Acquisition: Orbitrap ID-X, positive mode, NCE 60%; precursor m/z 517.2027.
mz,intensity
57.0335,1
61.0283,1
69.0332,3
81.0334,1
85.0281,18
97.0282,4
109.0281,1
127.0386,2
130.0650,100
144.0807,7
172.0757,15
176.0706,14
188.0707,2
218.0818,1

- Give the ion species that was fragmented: [M+NH4]+
- Which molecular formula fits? C22H29NO12
- Predicted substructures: carboxylic acid; alcohol; glycoside; benzene ring; indole
- Compound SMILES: O=C(O)Cc1cn(C2OC(CO)C(O)C(O)C2OC2OC(CO)C(O)C(O)C2O)c2ccccc12
